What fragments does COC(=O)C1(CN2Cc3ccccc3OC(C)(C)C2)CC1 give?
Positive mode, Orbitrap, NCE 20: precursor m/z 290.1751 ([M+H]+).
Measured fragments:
290.1751:100(C17H24NO3+) 184.1331:56(C10H18NO2+) 161.0960:3(C11H13O+) 107.0492:3(C7H7O+) 152.1067:3(C9H14NO+) 83.0490:3(C5H7O+) 244.1081:3(C15H16O3+) 182.1177:2(C10H16NO2+)
